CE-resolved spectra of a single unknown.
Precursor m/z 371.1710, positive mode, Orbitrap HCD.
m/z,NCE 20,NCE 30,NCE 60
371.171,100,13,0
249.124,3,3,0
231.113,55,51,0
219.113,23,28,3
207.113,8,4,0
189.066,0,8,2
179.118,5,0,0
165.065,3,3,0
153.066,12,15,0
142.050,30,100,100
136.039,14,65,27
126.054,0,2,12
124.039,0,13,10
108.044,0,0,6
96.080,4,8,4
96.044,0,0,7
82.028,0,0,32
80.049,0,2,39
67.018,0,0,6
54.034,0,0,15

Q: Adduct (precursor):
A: [M+H]+
Q: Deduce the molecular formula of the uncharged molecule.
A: C19H22N4O4
Q: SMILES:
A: Cc1nc(C(=O)N2CC3(CCN(C(=O)c4ccn(C)c(=O)c4)C3)C2)c(C)o1
